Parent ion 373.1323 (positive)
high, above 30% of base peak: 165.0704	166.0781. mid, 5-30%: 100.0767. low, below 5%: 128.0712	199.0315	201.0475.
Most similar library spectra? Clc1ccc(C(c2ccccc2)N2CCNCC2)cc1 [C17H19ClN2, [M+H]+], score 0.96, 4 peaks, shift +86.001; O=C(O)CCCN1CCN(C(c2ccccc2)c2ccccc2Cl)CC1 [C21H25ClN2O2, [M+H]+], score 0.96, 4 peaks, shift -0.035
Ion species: [M+H]+
Formula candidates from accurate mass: C12H23Cl2FN6O2 (+1.8 ppm), C20H21ClN2O3 (+2.6 ppm), C14H22ClN6O2P (+5.3 ppm), C19H18F2N4S (+8.1 ppm); 113 CHNOPSFCl formulas within 10 ppm
Which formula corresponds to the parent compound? C20H21ClN2O3
Can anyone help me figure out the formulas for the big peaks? 166.0781 C13H10+; 165.0704 C13H9+; 100.0767 C5H10NO+
List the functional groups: carboxylic acid; amide; tertiary amine; benzene ring; pyrrolidine; aryl chloride
What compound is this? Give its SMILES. O=C(CN1CCCC1C(=O)O)NC(c1ccccc1)c1cccc(Cl)c1
Instrument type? Bruker timsTOF Pro 2
Which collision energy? 60 eV
CCS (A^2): 195.5
